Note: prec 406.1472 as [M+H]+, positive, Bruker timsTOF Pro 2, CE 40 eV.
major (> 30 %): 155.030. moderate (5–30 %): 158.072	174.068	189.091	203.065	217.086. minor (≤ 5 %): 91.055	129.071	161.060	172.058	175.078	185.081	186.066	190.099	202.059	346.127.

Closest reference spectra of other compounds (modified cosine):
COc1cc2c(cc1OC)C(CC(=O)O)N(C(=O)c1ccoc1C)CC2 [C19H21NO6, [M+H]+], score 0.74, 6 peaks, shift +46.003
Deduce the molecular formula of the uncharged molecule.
C21H21F2NO5
Propose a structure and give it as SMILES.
COc1cc2c(cc1OC)C(CC(=O)O)N(C(=O)c1cc(F)c(C)cc1F)CC2
